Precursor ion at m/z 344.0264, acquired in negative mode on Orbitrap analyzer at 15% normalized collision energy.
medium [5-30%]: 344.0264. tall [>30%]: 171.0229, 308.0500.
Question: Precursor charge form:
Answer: [M+Cl]-
Question: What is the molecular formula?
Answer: C13H12FN3O3S
Question: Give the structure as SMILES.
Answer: NS(=O)(=O)c1ccc(NC(=O)Nc2ccc(F)cc2)cc1
